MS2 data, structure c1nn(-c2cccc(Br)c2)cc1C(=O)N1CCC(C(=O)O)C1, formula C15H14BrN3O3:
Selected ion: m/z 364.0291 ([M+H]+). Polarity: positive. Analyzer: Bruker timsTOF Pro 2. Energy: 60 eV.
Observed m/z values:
248.967   89% [C10H6BrN2O+]
221.955   8%
193.961   16%
192.965   5%
181.960   11%
170.048   41% [C10H6N2O+]
169.041   5% [C10H5N2O+]
154.950   28% [C6H4Br+]
143.037   4%
142.053   100% [C9H6N2+]
115.042   32%
114.047   5%
114.035   7%
104.050   3%
102.034   3%
